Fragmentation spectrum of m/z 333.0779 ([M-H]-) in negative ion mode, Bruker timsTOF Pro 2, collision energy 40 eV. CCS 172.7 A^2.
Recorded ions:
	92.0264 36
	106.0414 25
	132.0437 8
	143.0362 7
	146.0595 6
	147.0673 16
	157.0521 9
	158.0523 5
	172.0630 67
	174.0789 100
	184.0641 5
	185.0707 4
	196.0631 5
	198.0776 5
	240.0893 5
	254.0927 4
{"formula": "C13H14N6O3S", "smiles": "Cc1noc(C)c1S(=O)(=O)Nc1nccc(-c2cnn(C)c2)n1"}
